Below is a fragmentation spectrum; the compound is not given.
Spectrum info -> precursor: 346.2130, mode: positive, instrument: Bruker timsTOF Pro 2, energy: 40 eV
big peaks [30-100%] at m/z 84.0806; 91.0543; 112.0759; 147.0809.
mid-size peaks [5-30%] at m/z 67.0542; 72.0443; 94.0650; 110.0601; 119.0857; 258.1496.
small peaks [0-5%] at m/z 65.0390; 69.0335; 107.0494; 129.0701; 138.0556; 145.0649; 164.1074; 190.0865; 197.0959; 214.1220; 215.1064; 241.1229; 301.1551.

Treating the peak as [M+H]+ leaves a neutral of 346.2130 - 1.0073 = 345.2057 Da.
27 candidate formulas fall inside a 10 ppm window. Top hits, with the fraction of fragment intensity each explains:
C12H27N9OS -0.6 ppm, 97%
C19H27N3O3 +1.4 ppm, 99%
C13H28N7O2P +4.4 ppm, 97%
Most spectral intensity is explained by C19H27N3O3; it sits at +1.4 ppm with RDBE 8.
Candidate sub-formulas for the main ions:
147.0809 C10H11O+, loss of C9H17N3O2
119.0857 C9H11+, loss of C10H17N3O3
112.0759 C6H10NO+, loss of C13H18N2O2
110.0601 C6H8NO+, loss of C13H20N2O2
91.0543 C7H7+, loss of C12H21N3O3; benzyl/tropylium
84.0806 C5H10N+, loss of C14H18N2O3; tetrahydropyridinium (piperidine type)
72.0443 C3H6NO+, loss of C16H22N2O2
The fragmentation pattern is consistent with CC(NC(=O)C1CCN(C(=O)N(C)C)CC1)C1COc2ccccc21, formula C19H27N3O3.
